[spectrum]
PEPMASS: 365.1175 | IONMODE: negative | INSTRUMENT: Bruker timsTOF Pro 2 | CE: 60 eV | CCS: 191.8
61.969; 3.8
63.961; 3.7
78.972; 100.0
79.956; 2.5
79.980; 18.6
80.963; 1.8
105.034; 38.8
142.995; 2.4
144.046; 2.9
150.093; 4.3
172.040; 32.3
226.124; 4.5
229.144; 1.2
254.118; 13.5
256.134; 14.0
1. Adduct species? [M-H]-
2. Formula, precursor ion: C17H21N2O5S-
3. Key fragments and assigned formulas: 256.134 C16H18NO2-; 254.118 C16H16NO2-; 226.124 C15H16NO-; 172.040 C10H6NO2-; 150.093 C9H12NO-; 105.034 C7H5O-; 79.980 H2NO2S-; 78.972 HNO2S-
4. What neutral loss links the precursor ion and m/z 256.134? CH3NO3S
5. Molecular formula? C17H22N2O5S
6. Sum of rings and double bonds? 8
7. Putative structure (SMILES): NS(=O)(=O)Cc1cccc(C(=O)N2C(C(=O)O)CC3CCCCC32)c1
